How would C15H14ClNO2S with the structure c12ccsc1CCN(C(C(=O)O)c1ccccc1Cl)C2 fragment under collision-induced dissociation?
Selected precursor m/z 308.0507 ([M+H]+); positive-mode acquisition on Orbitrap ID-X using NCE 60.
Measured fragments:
LARGE [>30%]: 113.0152 [C6H6Cl+] / 125.0152 [C7H6Cl+] / 141.0101 [C7H6ClO+] / 152.0261 [C8H7ClN+] / 169.0051 [C8H6ClO2+] | MEDIUM [5-30%]: 77.0386 [C6H5+] / 95.0491 / 140.0261 [C7H7ClN+] / 170.0368 [C8H9ClNO+] / 189.0098 [C11H6ClO+] | SMALL [<5%]: 111.0263 [C6H7S+] / 146.0237 [C8H4NO2+] / 179.0261 [C10H8ClO+] / 189.0236 / 198.0319 [C9H9ClNO2+]
